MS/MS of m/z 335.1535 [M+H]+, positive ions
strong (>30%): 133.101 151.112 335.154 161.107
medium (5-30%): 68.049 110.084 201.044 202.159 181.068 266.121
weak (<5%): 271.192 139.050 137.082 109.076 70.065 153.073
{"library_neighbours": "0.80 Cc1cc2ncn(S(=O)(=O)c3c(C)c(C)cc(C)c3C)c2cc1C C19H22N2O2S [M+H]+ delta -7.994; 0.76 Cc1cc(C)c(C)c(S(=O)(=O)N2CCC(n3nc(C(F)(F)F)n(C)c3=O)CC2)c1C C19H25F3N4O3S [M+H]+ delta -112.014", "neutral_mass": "334.1463", "formula": "C16H22N4O2S", "precursor_ion": "C16H23N4O2S+", "fragments": "266.121 C14H20NO2S+; 201.044 C6H9N4O2S+; 181.068 C10H13OS+; 133.101 C10H13+; 68.049 C4H6N+", "smiles": "Cc1cc(C)c(C)c(S(=O)(=O)N2CCC(n3ccnn3)C2)c1C", "instrument": "Orbitrap ID-X", "collision_energy": "NCE 20"}
